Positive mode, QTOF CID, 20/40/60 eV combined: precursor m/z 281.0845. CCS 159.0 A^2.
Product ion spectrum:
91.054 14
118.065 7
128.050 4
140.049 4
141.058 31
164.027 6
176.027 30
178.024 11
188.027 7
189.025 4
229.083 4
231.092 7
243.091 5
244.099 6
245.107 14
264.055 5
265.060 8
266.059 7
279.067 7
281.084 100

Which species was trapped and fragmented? [M+H-H2O]+. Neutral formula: C17H15ClN2O. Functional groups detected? alcohol; aniline nitrogen; benzene ring; pyridine; aryl chloride. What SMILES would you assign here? OCc1ccccc1NCc1cc(Cl)cc2cccnc12.
